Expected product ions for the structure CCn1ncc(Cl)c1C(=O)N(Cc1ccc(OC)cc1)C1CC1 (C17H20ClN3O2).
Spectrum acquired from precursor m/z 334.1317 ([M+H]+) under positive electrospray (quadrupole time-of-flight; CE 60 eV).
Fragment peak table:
121.065[100] C8H9O+,77.038[22] C6H5+,91.055[20] C7H7+,78.046[15] C6H6+,128.986[8] C4H2ClN2O+
143.038[5],115.007[4] C4H4ClN2+,106.042[4],101.998[2] C3H3ClN2+
